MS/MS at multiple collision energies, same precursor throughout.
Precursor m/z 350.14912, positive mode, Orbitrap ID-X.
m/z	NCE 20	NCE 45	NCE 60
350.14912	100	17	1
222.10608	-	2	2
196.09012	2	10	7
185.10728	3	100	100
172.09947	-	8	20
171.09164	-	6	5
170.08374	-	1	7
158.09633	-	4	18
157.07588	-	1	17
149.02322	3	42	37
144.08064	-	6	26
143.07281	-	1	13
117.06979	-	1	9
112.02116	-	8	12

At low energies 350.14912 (C20H20N3O3+) dominates the spectrum; 185.10728 (C12H13N2+) does so at high energies.
adduct: [M+H]+
fragments: 185.10728 C12H13N2+, 172.09947 C11H12N2+, 157.07588 C10H9N2+, 149.02322 C8H5O3+, 143.07281 C10H9N+
formula: C20H19N3O3
smiles: Cn1nccc1-c1ccc(CCNC(=O)c2ccc3c(c2)OCO3)cc1
